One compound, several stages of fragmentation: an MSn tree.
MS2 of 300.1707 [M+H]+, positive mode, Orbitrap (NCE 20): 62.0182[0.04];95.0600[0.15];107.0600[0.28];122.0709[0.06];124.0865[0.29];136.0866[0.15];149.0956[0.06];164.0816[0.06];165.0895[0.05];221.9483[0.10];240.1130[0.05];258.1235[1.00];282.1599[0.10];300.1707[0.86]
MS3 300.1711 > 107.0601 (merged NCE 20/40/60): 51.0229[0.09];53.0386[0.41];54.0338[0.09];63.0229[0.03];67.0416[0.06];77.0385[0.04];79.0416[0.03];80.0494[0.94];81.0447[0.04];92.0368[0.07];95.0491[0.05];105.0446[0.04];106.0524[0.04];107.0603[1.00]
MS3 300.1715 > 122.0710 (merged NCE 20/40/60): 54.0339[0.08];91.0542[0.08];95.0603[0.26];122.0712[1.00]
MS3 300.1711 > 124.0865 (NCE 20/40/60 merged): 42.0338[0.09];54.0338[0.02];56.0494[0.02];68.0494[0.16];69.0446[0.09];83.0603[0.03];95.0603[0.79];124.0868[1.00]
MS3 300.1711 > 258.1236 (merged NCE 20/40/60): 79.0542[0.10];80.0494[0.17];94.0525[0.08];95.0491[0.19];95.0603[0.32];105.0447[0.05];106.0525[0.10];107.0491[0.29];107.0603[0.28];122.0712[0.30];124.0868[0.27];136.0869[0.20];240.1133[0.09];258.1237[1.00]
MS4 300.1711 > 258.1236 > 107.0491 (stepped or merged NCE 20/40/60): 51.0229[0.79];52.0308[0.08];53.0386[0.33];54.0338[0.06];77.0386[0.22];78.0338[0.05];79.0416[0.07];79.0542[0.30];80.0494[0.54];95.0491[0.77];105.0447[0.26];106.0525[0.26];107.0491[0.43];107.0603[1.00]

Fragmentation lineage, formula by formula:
C17H22N3O2+ -(C11H15NO2)-> C6H7N2+
C17H22N3O2+ -(C11H14O2)-> C6H8N3+
C17H22N3O2+ -(C11H12O2)-> C6H10N3+
C17H22N3O2+ -(C3H6)-> C14H16N3O2+ -(C7H9N3O)-> C7H7O+
formula	C17H21N3O2
smiles	CC(C)c1ccccc1OCC(=O)N1CCc2[nH]ncc2C1
